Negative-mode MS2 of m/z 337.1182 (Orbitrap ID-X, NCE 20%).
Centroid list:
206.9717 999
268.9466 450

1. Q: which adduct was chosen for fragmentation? [M+Cl]-
2. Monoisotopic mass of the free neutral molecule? 302.1491
3. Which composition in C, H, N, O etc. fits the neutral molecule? C14H18N6O2
4. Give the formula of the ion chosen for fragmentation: C14H18ClN6O2-
5. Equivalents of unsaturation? 9
